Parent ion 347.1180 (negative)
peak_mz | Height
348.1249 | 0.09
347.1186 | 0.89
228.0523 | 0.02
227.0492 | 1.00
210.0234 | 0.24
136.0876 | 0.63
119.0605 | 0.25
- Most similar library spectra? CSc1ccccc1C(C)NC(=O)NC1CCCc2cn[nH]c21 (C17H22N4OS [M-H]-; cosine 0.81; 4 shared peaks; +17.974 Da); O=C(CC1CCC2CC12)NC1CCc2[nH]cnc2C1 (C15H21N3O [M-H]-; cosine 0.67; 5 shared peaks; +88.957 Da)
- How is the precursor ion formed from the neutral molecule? [M-H]-
- What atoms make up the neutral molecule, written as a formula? C16H20N4O3S
- Note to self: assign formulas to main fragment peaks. 227.0492 C9H11N2O3S-; 136.0876 C7H10N3-; 119.0605 C7H7N2-
- Deduced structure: CS(=O)(=O)c1ccc(CNC(=O)NC2CCCc3cn[nH]c32)cc1
- Which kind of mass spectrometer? Bruker timsTOF Pro 2
- Which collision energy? 20 eV
- CCS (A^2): 181.2
